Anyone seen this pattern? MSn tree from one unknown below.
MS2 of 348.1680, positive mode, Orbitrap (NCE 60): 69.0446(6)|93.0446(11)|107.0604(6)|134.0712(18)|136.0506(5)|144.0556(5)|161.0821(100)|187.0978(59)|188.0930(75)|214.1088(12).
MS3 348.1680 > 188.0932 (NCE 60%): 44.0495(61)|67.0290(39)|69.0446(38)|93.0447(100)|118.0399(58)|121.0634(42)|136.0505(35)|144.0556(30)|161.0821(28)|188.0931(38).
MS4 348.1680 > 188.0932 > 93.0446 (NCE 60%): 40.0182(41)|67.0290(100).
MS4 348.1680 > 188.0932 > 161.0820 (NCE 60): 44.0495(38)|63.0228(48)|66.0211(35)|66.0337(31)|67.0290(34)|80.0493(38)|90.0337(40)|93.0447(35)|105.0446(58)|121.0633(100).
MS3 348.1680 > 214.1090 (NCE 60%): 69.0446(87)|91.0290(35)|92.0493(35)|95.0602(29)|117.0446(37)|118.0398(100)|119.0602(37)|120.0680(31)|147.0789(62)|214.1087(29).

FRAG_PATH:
C17H18N9+ -(C8H8N4)-> C9H10N5+ -(CHN)-> C8H9N4+
C17H18N9+ -(C6H6N4)-> C11H12N5+
The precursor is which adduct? [M+H]+
Empirical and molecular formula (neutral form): C17H17N9
Output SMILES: c1cnn(-c2cc(N3CCN(c4nccn5nccc45)CC3)ncn2)c1
